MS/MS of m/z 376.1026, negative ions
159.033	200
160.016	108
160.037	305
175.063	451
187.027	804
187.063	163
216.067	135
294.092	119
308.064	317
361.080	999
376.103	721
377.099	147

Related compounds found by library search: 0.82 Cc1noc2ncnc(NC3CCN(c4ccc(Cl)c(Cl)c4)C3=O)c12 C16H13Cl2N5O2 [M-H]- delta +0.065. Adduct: [M-H]-. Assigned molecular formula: C17H14F3N5O2. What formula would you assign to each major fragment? 361.080 C16H10F3N5O2-, 187.027 C8H3N4O2-, 175.063 C8H7N4O-, 160.037 C7H5F3N-, 160.016 C7H2N3O2-. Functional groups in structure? lactam; benzene ring; pyrimidine; trifluoromethyl. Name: 3-({3-methyl-[1,2]oxazolo[5,4-d]pyrimidin-4-yl}amino)-1-[2-(trifluoromethyl)phenyl]pyrrolidin-2-one. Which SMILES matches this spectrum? Cc1noc2ncnc(NC3CCN(c4ccccc4C(F)(F)F)C3=O)c12. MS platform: Bruker timsTOF Pro 2. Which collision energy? 20/40/60 eV combined. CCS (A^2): 190.8.
